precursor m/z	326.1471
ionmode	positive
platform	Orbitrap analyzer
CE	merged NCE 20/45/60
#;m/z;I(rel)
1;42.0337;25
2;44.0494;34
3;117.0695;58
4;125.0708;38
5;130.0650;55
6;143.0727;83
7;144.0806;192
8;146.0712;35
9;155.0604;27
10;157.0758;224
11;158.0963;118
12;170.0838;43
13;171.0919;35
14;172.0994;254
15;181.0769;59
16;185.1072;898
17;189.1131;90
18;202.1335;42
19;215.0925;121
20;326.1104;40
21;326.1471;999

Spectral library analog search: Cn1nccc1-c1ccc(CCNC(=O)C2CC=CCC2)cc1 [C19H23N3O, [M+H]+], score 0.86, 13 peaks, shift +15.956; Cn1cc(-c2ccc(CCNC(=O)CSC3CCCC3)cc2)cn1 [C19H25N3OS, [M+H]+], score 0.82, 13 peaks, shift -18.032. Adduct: [M+H]+. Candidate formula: C16H18F3N3O. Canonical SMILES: Cn1nccc1-c1ccc(CCNC(=O)CCC(F)(F)F)cc1.
